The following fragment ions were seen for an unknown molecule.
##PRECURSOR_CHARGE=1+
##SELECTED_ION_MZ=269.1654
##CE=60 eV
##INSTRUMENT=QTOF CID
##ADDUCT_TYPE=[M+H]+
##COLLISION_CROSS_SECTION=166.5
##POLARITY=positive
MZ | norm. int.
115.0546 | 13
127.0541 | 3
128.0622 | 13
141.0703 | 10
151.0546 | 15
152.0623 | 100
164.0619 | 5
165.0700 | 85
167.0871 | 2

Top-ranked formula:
C17H20N2O
Q: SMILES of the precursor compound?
CN(C)CC(=O)NC1CC1c1cccc2ccccc12
Identify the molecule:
2-(dimethylamino)-N-[(1R,2S)-2-(naphthalen-1-yl)cyclopropyl]acetamide
